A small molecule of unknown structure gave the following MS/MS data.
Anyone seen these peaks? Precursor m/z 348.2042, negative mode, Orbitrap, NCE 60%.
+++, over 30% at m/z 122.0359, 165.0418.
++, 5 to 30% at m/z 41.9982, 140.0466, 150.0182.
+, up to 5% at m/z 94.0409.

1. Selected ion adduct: [M-H]-
2. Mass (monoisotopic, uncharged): 349.2114
3. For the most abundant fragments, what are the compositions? 165.0418 C6H5N4O2-; 150.0182 C5H2N4O2-; 41.9982 CNO-
4. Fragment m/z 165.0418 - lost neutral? C11H21NO
5. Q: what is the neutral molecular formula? C17H27N5O3
6. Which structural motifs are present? amide; imidazole; pyrimidine
7. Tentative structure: n1(CCC(=O)N(CC(C)C)CC(C)C)c(=O)c2[nH]cnc2n(C)c1=O
